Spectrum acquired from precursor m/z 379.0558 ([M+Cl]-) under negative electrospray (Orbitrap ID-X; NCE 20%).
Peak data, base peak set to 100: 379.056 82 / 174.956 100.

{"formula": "C14H20N2O4S2", "precursor_ion": "C14H20ClN2O4S2-", "groups": "sulfone, urea, morpholine, thiophene", "smiles": "O=C(NCc1cccs1)N1CCOC2(CCS(=O)(=O)CC2)C1"}
